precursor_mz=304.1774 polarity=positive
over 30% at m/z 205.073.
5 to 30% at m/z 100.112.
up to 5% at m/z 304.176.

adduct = [M+H]+
candidate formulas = C12H22FN5O3 (-1.8 ppm), C15H21N5O2 (+2.0 ppm), C12H25ClF3N3 (+4.0 ppm); 14 CHNOPSFCl formulas within 10 ppm
formula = C15H21N5O2
precursor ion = C15H22N5O2+
smiles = CCN(C(=O)CCc1nc2c(cnn2C)c(=O)[nH]1)C1CCC1
instrument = Bruker timsTOF Pro 2
collision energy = 20 eV
ccs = 172.3
